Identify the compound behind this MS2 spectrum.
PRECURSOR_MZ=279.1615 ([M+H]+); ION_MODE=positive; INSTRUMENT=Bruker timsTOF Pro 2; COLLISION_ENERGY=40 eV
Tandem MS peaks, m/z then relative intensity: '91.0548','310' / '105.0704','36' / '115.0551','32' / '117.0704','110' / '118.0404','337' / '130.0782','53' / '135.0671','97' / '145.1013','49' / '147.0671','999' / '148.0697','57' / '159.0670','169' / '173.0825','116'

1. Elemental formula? C17H18N4
2. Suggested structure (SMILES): CCC1(c2ccccc2)CN(c2ncnc3[nH]ccc23)C1
